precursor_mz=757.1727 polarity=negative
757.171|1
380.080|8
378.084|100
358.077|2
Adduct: [2M-H]-
Formula: C15H17ClF3N3O3
Instrument: Bruker timsTOF Pro 2
Collision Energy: 20 eV
Ccs: 263.4
